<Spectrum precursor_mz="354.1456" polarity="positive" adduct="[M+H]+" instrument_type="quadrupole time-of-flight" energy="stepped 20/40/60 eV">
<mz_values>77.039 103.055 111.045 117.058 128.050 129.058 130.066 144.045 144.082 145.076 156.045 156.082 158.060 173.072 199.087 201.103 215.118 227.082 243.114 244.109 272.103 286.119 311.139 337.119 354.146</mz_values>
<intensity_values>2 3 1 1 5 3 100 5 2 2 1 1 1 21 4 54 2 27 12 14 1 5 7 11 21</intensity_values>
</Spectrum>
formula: C19H19N3O4
smiles: NC(=O)c1cn(CC(=O)N2CCOCC2c2ccco2)c2ccccc12
